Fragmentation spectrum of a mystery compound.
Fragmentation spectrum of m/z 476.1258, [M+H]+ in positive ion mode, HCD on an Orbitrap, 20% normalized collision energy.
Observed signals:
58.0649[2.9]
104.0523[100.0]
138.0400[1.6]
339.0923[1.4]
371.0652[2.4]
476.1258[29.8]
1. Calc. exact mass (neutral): 475.1189
2. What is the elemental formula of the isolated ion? C20H31ClN3O2S3+
3. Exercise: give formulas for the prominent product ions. 104.0523 C4H10NS+
4. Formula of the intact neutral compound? C20H30ClN3O2S3
5. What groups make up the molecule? amide, tertiary amine, thioether, benzene ring, piperidine, aryl chloride
6. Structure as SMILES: CN(C)CCSSCCNC(=O)C1CCN(C(=O)CSc2ccc(Cl)cc2)CC1
7. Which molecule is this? 6H05
